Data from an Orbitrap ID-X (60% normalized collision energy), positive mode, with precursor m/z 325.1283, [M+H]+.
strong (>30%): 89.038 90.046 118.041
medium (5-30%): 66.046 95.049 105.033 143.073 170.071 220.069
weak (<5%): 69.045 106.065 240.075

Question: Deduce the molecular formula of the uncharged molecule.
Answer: C15H15F3N4O
Question: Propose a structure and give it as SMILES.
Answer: Nc1cn(Cc2ccc(C(=O)NC3CC3)cc2)nc1C(F)(F)F
